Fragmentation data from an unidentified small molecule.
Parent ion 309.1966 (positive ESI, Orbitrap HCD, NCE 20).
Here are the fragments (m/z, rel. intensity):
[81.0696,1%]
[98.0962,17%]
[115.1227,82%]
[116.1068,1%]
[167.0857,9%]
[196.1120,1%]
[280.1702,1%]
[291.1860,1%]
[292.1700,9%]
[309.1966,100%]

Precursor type [M+H]+; M(neutral) = 309.1966 - 1.0073 = 308.1893 Da.
Neutral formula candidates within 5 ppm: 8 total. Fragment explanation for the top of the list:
C12H26ClFN6 +0.6 ppm, 90%
C20H24N2O +1.5 ppm, 100%
C10H22F2N8O +2.8 ppm, 100%
C12H28N4O3S +3.6 ppm, 92%
Fragment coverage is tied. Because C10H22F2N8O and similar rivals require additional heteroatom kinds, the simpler C20H24N2O is chosen (+1.5 ppm; RDBE 10).
With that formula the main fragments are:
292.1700 C20H22NO+, loss of ammonia (H3N)
167.0857 C13H11+, loss of C7H14N2O
115.1227 C6H15N2+, loss of C14H10O
98.0962 C6H12N+, loss of C14H13NO
Interpreted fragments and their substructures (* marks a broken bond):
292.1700 *CC1CC(C)N(C(=O)Cc2ccc(-c3ccccc3)cc2)C1
167.0857 *Cc1ccc(-c2ccccc2)cc1
115.1227 *N1CC(CN)CC1C
Output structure CC1CC(CN)CN1C(=O)Cc1ccc(-c2ccccc2)cc1, formula C20H24N2O.
